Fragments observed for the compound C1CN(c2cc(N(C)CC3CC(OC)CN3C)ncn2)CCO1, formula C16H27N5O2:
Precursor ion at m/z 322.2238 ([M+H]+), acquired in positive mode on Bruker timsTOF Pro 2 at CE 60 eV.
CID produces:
# strong (above 30% of base peak)
81.057, 82.065, 94.065, 96.081, 128.108, 172.088, 219.124
# medium (5-30%)
68.049, 79.054, 80.050, 84.081, 143.060, 145.076, 149.083, 157.064, 163.098, 193.108, 195.125, 207.124, 263.150
Ion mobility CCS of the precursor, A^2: 176.2
